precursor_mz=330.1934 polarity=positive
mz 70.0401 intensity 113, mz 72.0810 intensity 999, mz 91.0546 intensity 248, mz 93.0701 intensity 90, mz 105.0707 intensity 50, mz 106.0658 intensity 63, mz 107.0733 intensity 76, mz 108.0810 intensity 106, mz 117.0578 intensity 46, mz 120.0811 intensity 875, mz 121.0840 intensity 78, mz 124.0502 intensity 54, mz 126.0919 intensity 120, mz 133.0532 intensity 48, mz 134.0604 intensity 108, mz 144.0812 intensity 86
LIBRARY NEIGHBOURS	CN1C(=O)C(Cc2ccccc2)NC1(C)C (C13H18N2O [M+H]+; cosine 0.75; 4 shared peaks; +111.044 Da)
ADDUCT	[M+H]+
FORMULA	C17H23N5O2
FRAGMENTS	126.0919 C7H12NO+; 120.0811 C8H10N+; 91.0546 C7H7+; 72.0810 C4H10N+; 70.0401 C2H4N3+
GROUPS	amide; benzene ring
SMILES	CCCN(CC(=O)Nc1ccccc1C)C(=O)CCn1cncn1
INSTRUMENT	Bruker timsTOF Pro 2
COLLISION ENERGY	60 eV
CCS	172.8
